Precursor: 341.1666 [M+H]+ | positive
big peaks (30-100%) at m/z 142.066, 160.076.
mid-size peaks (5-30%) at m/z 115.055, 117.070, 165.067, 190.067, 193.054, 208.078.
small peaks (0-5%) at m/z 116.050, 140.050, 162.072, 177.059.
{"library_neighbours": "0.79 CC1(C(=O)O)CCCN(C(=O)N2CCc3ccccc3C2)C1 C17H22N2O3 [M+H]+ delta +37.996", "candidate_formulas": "C11H23F2N6O2P (+1.5 ppm), C20H21FN2O2 (+1.8 ppm), C19H26ClFO2 (-3.6 ppm), C14H26ClFN2O4 (+8.3 ppm), C18H20F4N2 (+9.0 ppm); 45 CHNOPSFCl formulas within 10 ppm", "formula": "C20H21FN2O2", "fragments": "208.078 C11H11FNO2+; 193.054 C10H8FNO2+; 142.066 C10H8N+", "name": "7-fluoro-6-methoxy-2-(1,2,3,4-tetrahydroisoquinoline-2-carbonyl)-1,2,3,4-tetrahydroisoquinoline", "smiles": "COc1cc2c(cc1F)CN(C(=O)N1CCc3ccccc3C1)CC2", "instrument": "Bruker timsTOF Pro 2", "collision_energy": "40 eV", "ccs": "181.9"}
